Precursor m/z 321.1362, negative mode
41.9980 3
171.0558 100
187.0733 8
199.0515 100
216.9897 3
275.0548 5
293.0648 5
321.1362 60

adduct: [M-H]-
formula: C18H18N4O2
fragments: 199.0515 C11H7N2O2-; 171.0558 C10H7N2O-; 41.9980 CNO-
name: N-methyl-3-(4-oxo-3,4-dihydroquinazolin-2-yl)-N-[(pyridin-2-yl)methyl]propanamide
smiles: CN(Cc1ccccn1)C(=O)CCc1nc2ccccc2c(=O)[nH]1
instrument: Orbitrap ID-X
collision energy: NCE 20/30/60 merged
